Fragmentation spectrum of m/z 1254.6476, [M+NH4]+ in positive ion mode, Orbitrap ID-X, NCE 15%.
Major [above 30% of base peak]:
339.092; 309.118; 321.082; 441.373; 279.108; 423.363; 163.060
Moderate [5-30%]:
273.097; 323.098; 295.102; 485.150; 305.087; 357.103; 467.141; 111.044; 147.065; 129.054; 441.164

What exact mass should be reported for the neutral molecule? 1236.6139. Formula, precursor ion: C59H100NO27+. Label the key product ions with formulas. 441.373 C30H49O2+; 321.082 C12H17O10+; 309.118 C12H21O9+. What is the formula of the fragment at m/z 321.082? C12H17O10+. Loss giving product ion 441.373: C29H51NO25. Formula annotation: C59H96O27. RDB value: 12. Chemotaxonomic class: Prenol lipids / Terpene glycosides. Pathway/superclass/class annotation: Terpenoids; Triterpenoids; Oleanane triterpenoids. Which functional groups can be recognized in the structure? carboxylic acid; alcohol; glycoside. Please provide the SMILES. C1(OC2OC(C(=O)O)C(O)C(OC3OC(CO)C(O)C(O)C3OC3OC(C)C(O)C(O)C3O)C2OC2OC(CO)C(OC3OCC(O)C(O)C3O)C(O)C2O)CCC2(C)C(CCC3(C)C2CCC24OCC5(CCC(C)(C)CC52)C(O)CC34C)C1(C)C. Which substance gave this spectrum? Primulic acid 2. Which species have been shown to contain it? Primula veris.
